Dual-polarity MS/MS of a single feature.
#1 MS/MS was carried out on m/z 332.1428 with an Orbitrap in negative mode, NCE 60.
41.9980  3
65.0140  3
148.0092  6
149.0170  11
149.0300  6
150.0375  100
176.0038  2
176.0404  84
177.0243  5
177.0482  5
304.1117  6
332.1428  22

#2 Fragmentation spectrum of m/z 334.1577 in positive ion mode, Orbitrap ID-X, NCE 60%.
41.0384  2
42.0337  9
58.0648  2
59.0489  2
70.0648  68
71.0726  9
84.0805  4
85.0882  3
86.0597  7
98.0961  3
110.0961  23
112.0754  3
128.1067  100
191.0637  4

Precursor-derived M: 333.1501 from 332.1428 as [M-H]-; 333.1504 from 334.1577 as [M+H]+.
Q: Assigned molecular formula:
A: C17H23N3O2S
Q: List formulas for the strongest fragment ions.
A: from the [M+H]+ precursor, 128.1067 C7H14NO+; 110.0961 C7H12N+; 71.0726 C4H9N+; 70.0648 C4H8N+; 42.0337 C2H4N+
Q: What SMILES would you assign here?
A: CC1CN(CC(=O)Nc2sc3c(c2C#N)CCCC3)CC(C)O1
